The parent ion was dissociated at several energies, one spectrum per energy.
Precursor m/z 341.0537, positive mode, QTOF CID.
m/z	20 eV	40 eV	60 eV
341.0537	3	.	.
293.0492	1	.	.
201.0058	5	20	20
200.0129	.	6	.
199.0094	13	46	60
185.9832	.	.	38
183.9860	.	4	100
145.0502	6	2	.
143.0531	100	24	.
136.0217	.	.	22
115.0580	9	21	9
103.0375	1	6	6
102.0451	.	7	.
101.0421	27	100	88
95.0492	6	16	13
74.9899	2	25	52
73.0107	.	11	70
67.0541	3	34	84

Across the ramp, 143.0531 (C7H11OS+) is the base peak at the low end and 183.9860 (C10H2NOS+) at the high end.
Question: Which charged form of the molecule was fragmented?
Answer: [M+H]+
Question: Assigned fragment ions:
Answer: 199.0094 C8H8ClN2S+, 183.9860 C10H2NOS+, 143.0531 C7H11OS+, 136.0217 C7H6NS+, 115.0580 C6H11S+, 101.0421 C5H9S+, 95.0492 C6H7O+, 73.0107 C3H5S+
Question: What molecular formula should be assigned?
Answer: C15H17ClN2OS2
Question: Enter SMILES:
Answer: CSCC1(CC(=O)N(C)c2nc3cc(Cl)ccc3s2)CC1
